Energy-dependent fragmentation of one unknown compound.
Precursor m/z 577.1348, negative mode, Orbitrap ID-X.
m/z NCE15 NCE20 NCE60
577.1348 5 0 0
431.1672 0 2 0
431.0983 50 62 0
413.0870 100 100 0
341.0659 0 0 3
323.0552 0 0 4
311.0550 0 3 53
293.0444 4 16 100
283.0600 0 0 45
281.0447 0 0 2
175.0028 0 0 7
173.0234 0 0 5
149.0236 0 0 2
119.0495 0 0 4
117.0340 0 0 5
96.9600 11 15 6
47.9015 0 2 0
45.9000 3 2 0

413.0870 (C21H17O9-) dominates at low energy and 293.0444 (C17H9O5-) at high energy.
Adduct: [M-H]-
Formula: C30H26O12
Class: Flavonoids
Np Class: Shikimates and Phenylpropanoids; Flavonoids
Smiles: O=C(C=Cc1ccc(O)cc1)OC1C(c2c(O)cc(O)c3c(=O)cc(-c4ccc(O)cc4)oc23)OC(CO)C(O)C1O
Name: Vitexin 2''-O-p-coumarate
Main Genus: Trigonella
